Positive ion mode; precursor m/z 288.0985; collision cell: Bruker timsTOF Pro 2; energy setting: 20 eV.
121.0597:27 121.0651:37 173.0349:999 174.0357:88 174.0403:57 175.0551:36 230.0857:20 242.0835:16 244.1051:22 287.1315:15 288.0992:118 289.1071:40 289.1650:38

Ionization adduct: [M+H]+. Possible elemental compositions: C14H19ClFNS (+0.5 ppm), C14H13N3O4 (+2.2 ppm), C12H15F2N3OS (+2.9 ppm), C12H18FN3S2 (-4.9 ppm), C14H14ClN5 (-8.9 ppm); 35 CHNOPSFCl formulas within 10 ppm. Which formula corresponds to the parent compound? C14H13N3O4. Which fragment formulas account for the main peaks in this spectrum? 173.0349 C9H5N2O2+. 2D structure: O=C(O)C1CCCN1C(=O)c1cnc2ccccn2c1=O. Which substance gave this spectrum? (2R)-1-{4-oxo-4H-pyrido[1,2-a]pyrimidine-3-carbonyl}pyrrolidine-2-carboxylic acid.
